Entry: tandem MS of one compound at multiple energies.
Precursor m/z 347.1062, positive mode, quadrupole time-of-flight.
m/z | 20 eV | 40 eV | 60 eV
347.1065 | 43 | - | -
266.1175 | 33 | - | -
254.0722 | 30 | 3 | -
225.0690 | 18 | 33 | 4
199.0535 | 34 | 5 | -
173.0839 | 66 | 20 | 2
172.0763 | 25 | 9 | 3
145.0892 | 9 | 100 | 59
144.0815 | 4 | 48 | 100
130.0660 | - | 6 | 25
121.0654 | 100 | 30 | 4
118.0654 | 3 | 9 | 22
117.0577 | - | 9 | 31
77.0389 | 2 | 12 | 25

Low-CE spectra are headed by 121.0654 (C8H9O+); high-CE spectra are headed by 144.0815 (C10H10N+).
adduct: [M+H]+
fragments: 266.1175 C17H16NO2+; 254.0722 C11H14N2O3S+; 225.0690 C10H13N2O2S+; 199.0535 C8H11N2O2S+; 173.0839 C11H11NO+; 172.0763 C11H10NO+; 145.0892 C10H11N+; 144.0815 C10H10N+
formula: C17H18N2O4S
smiles: S(N)(=O)(=O)c1ccc2c(c1)N(C(=O)C(C)Oc1ccccc1)CC2
name: 1-(2-phenoxypropanoyl)-2,3-dihydro-1H-indole-6-sulfonamide
